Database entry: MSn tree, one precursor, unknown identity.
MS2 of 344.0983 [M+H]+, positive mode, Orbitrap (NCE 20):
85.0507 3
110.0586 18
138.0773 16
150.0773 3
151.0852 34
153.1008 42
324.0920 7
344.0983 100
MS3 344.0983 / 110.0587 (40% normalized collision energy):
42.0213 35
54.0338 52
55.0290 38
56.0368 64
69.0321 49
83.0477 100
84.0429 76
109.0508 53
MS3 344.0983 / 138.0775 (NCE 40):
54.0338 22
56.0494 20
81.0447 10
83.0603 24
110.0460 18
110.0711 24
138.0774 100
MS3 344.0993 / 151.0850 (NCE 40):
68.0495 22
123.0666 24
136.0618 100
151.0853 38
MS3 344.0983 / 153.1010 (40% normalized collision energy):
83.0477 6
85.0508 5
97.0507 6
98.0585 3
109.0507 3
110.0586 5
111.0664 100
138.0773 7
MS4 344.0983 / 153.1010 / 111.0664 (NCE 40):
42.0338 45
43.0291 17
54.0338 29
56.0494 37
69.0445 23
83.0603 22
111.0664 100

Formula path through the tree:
C13H16F2N5O2S+, minus C9H10F2NO2S gives C4H6N4+
C13H16F2N5O2S+, minus C8H8F2O2S gives C5H8N5+
C13H16F2N5O2S+, minus C7H7F2O2S gives C6H9N5+
C13H16F2N5O2S+, minus C7H5F2O2S gives C6H11N5+, minus C2H4N gives C4H7N4+
1. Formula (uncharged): C13H15F2N5O2S
2. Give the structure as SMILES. N1(S(=O)(=O)c2cccc(C(F)F)c2)CCN(c2ncn[nH]2)CC1
